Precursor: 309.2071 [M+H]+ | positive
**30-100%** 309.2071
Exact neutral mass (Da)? 308.2001
Formulas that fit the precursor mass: C19H24N4 (-0.9 ppm), C11H28N6O2S (+1.2 ppm), C16H25FN4O (-4.6 ppm); 8 CHNOPSFCl formulas within 5 ppm
Proposed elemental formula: C19H24N4
MS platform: Orbitrap ID-X
Energy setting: 20% (normalized)
